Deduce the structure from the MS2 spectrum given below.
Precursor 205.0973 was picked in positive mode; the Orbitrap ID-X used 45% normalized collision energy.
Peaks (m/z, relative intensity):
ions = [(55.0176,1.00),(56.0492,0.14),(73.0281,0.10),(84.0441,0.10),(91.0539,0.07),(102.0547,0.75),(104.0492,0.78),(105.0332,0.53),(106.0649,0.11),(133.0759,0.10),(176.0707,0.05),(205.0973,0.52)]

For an [M+H]+ ion, the uncharged species has mass 205.0973 - 1.0073 = 204.0900 Da.
A 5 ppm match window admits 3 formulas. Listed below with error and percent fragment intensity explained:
C11H12N2O2 +0.7 ppm, 100%
C8H13FN2O3 -4.9 ppm, 57%
C6H13ClN6 +4.9 ppm, 4%
With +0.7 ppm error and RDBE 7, C11H12N2O2 fits the fragments better than the alternatives.
The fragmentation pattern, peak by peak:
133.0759 C8H9N2+, loss of C3H4O2
106.0649 C7H8N+, loss of C4H5NO2
104.0492 C7H6N+, loss of C4H7NO2
102.0547 C4H8NO2+, loss of C7H5N
73.0281 C3H5O2+, loss of C8H8N2
56.0492 C3H6N+, loss of C8H7NO2
55.0176 C3H3O+, loss of C8H10N2O
These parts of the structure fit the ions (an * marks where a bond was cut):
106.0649 *N=C(*)c1ccccc1
104.0492 *N=C(*)c1ccccc1
102.0547 *CC(CN*)C(=O)O
These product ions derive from O=C(O)C1CN=C(c2ccccc2)NC1, molecular formula C11H12N2O2.
